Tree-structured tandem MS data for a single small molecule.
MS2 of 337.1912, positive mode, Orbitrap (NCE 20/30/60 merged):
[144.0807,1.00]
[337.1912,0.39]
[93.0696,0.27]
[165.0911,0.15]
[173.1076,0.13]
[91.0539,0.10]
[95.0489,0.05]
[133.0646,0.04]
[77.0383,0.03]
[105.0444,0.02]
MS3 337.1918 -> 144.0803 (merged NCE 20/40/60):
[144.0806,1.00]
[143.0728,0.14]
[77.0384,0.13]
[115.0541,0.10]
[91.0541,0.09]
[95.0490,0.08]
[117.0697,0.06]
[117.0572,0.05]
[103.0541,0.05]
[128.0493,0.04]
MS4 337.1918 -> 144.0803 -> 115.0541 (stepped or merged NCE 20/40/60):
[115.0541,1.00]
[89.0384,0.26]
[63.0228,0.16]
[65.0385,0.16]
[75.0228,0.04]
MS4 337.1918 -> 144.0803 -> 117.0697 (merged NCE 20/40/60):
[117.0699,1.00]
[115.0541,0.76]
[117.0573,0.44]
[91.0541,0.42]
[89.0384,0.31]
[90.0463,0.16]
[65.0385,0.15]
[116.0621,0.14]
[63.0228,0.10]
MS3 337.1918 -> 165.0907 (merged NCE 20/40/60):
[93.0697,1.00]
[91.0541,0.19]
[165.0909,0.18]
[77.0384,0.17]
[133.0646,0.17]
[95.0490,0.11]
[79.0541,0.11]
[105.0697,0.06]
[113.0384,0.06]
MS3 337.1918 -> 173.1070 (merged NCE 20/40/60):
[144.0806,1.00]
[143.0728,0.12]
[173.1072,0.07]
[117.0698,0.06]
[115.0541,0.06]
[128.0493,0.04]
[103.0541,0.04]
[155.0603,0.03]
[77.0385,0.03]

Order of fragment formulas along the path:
C21H25N2O2+ -(C11H15NO2)-> C10H10N+ -(CH3N)-> C9H7+
C21H25N2O2+ -(C11H15NO2)-> C10H10N+ -(CHN)-> C9H9+
C21H25N2O2+ -(C11H12N2)-> C10H13O2+
1. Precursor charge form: [M+H]+
2. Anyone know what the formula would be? C21H24N2O2
3. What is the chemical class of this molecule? Alkaloids and derivatives / Ibogan-type alkaloids
4. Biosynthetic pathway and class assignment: Alkaloids > Tryptophan alkaloids
5. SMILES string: CCC1=CC2CN3CCc4c([nH]c5ccccc45)C(C(=O)OC)(C2)C13
6. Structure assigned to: Catharanthine
7. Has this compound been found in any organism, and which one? Catharanthus roseus, Tabernaemontana divaricata, among others
